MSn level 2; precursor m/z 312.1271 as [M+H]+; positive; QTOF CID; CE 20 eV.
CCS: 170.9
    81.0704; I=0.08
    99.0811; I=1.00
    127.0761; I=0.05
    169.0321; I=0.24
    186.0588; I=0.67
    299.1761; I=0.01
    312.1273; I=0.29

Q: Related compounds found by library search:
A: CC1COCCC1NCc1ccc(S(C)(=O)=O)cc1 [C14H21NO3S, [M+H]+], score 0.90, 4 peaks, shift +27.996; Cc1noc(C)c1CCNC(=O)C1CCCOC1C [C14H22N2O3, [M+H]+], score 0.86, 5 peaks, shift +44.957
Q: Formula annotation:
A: C15H21NO4S
Q: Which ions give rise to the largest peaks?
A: 186.0588 C8H12NO2S+, 169.0321 C8H9O2S+, 99.0811 C6H11O+
Q: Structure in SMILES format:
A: c1cc(CNC(=O)C2(C)CCOCC2)cc(S(C)(=O)=O)c1
